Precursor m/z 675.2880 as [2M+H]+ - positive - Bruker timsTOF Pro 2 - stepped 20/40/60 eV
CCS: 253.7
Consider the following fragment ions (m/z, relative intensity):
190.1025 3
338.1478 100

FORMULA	C17H18F3N3O
SMILES	O=C(Cn1ccnc1)NC1CCCC1c1ccccc1C(F)(F)F
NAME	2-(1H-imidazol-1-yl)-N-{2-[2-(trifluoromethyl)phenyl]cyclopentyl}acetamide
